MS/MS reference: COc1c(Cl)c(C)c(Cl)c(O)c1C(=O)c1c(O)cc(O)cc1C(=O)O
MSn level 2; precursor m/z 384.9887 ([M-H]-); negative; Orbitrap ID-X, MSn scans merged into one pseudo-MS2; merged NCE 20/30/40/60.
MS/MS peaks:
m/z 61.008, int 8;
m/z 63.024, int 13;
m/z 78.011, int 3;
m/z 89.003, int 37;
m/z 91.019, int 27;
m/z 106.006, int 8;
m/z 121.030, int 25;
m/z 126.996, int 6;
m/z 134.001, int 11;
m/z 149.024, int 13;
m/z 149.996, int 5;
m/z 177.991, int 17;
m/z 190.967, int 10;
m/z 193.014, int 100;
m/z 209.024, int 3;
m/z 245.000, int 6;
m/z 272.995, int 5;
m/z 308.971, int 66;
m/z 340.997, int 3;
m/z 384.986, int 4
